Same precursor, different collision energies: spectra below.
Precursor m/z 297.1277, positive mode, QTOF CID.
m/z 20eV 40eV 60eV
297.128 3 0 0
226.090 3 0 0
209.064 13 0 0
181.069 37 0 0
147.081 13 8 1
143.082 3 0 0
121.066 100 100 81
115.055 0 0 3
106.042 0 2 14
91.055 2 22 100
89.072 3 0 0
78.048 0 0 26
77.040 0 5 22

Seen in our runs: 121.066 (C8H9O+) tops the low-energy scan, 91.055 (C7H7+) tops the high-energy scan.
Precursor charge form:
[M+H]+
Based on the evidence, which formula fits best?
C14H20N2O3S
Known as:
3-ethyl-1-(2-{[(3-methoxyphenyl)methyl]sulfanyl}propanoyl)urea
Compound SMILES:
CCNC(=O)NC(=O)C(C)SCc1cccc(OC)c1
